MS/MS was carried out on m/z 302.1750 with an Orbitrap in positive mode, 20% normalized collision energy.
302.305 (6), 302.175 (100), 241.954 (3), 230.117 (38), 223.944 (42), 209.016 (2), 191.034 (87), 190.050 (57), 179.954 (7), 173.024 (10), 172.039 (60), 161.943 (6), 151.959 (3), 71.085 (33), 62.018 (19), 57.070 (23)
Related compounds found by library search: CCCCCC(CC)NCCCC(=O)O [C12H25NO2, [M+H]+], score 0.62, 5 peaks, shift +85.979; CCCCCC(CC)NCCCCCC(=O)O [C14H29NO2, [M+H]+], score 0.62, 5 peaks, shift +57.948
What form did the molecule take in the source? [M+H]+
Best-fit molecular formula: C18H23NO3
Peak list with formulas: 230.117 C14H16NO2+, 190.050 C10H8NO3+, 173.024 C10H5O3+, 172.039 C10H6NO2+, 71.085 C5H11+, 57.070 C4H9+
Hydrogen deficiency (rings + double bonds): 8
Which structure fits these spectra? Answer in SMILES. CCCCC(CC)CNC(=O)c1cc2ccccc2c(=O)o1
